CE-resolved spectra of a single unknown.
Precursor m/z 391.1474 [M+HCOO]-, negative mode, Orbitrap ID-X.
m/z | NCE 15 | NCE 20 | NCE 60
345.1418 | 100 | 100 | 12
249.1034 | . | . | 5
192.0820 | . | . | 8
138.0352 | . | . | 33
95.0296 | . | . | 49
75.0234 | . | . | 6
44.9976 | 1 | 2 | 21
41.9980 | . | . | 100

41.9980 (CNO-) becomes the base peak at high energy, while 345.1418 (C19H19F2N2O2-) holds that role at low energy.
Question: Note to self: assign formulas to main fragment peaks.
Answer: 345.1418 C19H19F2N2O2-; 95.0296 C6H4F-; 41.9980 CNO-
Question: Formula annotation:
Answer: C19H20F2N2O2
Question: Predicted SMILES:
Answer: CC(C)(CNC(=O)c1cccc(F)c1)CNC(=O)c1cccc(F)c1
